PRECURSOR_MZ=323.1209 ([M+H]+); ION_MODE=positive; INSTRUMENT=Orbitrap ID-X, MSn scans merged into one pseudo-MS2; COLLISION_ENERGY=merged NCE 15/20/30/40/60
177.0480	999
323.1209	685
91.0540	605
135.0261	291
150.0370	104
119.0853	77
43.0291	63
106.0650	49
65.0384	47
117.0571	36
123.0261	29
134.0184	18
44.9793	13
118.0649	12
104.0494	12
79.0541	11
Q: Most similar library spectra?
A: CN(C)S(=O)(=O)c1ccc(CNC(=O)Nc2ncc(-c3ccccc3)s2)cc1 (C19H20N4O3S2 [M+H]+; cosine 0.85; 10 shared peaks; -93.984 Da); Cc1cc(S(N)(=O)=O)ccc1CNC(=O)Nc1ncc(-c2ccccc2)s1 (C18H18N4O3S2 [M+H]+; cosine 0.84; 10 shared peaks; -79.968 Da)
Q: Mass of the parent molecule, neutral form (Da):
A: 322.1140
Q: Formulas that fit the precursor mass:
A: C11H14N8O4 (-0.6 ppm), C19H18N2OS (-1.1 ppm), C16H16F2N2O3 (+2.2 ppm), C14H21F2O4P (-2.9 ppm), C11H17ClF2N6O (+4.9 ppm); 29 CHNOPSFCl formulas within 5 ppm
Q: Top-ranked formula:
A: C19H18N2OS
Q: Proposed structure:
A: CCC(C(=O)Nc1nc(-c2ccccc2)cs1)c1ccccc1
